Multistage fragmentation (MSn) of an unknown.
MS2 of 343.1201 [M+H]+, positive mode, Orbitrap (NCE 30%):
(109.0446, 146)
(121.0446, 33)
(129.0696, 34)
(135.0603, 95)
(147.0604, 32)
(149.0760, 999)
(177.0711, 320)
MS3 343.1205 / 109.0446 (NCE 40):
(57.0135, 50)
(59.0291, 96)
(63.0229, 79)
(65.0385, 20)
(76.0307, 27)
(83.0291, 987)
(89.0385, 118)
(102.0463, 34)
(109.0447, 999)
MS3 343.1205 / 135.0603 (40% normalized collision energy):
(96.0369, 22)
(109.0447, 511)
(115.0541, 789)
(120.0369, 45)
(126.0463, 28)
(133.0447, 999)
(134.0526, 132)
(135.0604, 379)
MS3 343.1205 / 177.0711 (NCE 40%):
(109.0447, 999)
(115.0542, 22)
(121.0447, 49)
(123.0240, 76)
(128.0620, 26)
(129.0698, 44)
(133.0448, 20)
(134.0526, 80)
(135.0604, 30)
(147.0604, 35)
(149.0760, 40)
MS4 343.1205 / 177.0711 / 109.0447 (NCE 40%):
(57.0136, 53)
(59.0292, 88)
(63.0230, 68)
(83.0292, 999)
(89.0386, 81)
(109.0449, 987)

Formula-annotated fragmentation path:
C17H16FN4O3+, minus C10H10N4O3 gives C7H6F+
C17H16FN4O3+, minus C8H8N4O3 gives C9H8F+
Question: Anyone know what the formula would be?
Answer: C17H15FN4O3
Question: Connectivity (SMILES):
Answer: Cn1cc(-c2noc(C3(Cc4ccc(F)cc4)CC3)n2)c(=O)[nH]c1=O
